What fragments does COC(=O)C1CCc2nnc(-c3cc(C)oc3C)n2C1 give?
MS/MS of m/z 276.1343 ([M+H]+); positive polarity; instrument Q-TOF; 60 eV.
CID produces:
77.0392/202 [C6H5+]
78.0345/458
80.0501/520
95.0499/477 [C6H7O+]
95.0610/345
120.0461/537
121.0509/308
122.0605/999
134.0713/372 [C7H8N3+]
146.0724/225 [C8H8N3+]
148.0852/236
158.0712/359 [C9H8N3+]
159.0797/194
172.0872/713 [C10H10N3+]
174.1029/387 [C10H12N3+]
232.1084/206 [C12H14N3O2+]
